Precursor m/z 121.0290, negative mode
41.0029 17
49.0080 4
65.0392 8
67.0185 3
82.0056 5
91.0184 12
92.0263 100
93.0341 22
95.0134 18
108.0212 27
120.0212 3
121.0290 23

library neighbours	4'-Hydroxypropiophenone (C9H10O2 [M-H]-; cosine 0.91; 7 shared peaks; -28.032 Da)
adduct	[M-H]-
formula	C7H6O2
fragments	93.0341 C6H5O-; 92.0263 C6H4O-; 91.0184 C6H3O-
class	Organic oxygen compounds > Organooxygen compounds > Carbonyl compounds
groups	aldehyde, phenol, benzene ring
smiles	O=Cc1ccc(O)cc1
name	4-hydroxybenzaldehyde
instrument	Orbitrap ID-X
collision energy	NCE 60%
